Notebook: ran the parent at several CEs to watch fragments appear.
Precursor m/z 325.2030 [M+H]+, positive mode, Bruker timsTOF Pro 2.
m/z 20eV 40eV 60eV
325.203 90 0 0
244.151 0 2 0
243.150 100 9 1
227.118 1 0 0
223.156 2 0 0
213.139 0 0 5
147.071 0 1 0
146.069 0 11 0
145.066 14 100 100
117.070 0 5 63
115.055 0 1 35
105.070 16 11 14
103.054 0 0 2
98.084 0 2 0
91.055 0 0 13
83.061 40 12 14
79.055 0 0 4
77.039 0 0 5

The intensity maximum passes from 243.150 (C15H19N2O+) at low energy to 145.066 (C10H9O+) at high energy.
fragments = 243.150 C15H19N2O+, 145.066 C10H9O+, 117.070 C9H9+, 115.055 C9H7+, 105.070 C8H9+, 91.055 C7H7+, 83.061 C4H7N2+
formula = C19H24N4O
name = 4-(2,3-dihydro-1H-indene-5-carbonyl)-1-methyl-2-(1-methyl-1H-imidazol-2-yl)piperazine
smiles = CN1CCN(C(=O)c2ccc3c(c2)CCC3)CC1c1nccn1C
